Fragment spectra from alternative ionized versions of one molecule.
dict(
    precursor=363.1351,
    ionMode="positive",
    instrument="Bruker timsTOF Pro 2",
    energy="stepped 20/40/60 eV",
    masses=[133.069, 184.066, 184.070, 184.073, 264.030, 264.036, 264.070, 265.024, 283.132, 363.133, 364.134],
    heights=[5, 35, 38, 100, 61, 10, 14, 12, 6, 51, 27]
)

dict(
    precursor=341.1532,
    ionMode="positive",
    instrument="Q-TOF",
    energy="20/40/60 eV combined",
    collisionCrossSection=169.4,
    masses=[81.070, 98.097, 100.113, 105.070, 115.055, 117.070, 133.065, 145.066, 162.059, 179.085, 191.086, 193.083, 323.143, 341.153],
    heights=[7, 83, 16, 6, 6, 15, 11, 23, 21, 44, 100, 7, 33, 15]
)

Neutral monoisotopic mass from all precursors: 340.1459 from 363.1351 as [M+Na]+, 340.1459 from 341.1532 as [M+H]+.
What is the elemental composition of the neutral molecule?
C16H24N2O4S
Note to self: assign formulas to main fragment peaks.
from the [M+H]+ precursor, 323.143 C16H23N2O3S+; 162.059 C6H12NO2S+; 145.066 C10H9O+; 100.113 C6H14N+; 98.097 C6H12N+
Connectivity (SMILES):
CC1CCCCN1S(=O)(=O)NCC(Cc1ccccc1)C(=O)O
